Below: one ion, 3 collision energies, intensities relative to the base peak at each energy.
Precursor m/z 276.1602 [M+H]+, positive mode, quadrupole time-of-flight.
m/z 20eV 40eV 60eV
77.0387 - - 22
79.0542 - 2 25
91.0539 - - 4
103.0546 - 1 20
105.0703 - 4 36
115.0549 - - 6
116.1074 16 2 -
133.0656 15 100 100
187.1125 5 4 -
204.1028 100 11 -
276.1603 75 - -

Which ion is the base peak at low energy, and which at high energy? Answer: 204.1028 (C12H14NO2+) and 133.0656 (C9H9O+), respectively.
Suggest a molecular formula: C16H21NO3
Molecular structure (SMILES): CC1(C)COCCN1C(=O)Cc1ccc2c(c1)CCO2
